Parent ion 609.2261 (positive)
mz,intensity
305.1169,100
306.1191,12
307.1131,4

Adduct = [2M+H]+
Formula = C15H17ClN4O
Fragments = 305.1169 C15H18ClN4O+
Instrument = Bruker timsTOF Pro 2
Collision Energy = 20 eV
Ccs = 238.6
